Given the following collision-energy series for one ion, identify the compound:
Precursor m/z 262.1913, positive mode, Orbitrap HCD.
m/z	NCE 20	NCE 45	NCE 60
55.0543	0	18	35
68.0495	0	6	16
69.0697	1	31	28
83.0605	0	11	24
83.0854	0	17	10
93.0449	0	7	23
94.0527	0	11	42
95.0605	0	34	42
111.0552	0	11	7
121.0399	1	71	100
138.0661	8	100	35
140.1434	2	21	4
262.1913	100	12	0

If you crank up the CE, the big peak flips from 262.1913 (C15H24N3O+) to 121.0399 (C6H5N2O+).
adduct	[M+H]+
fragments	140.1434 C9H18N+, 138.0661 C6H8N3O+, 121.0399 C6H5N2O+, 95.0605 C5H7N2+, 94.0527 C5H6N2+, 93.0449 C5H5N2+, 83.0854 C6H11+, 69.0697 C5H9+
formula	C15H23N3O
smiles	CCC(NC(=O)Cc1cncnc1)C1CCCCC1
